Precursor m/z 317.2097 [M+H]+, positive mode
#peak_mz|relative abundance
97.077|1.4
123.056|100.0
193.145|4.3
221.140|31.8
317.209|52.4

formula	C16H24N6O
fragments	221.140 C11H17N4O+; 193.145 C10H17N4+; 123.056 C6H7N2O+
smiles	Cc1nn(C)cc1C(=O)N1CCCCC1c1n[nH]c(C(C)C)n1
instrument	Bruker timsTOF Pro 2
collision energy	20 eV
ccs	178.0
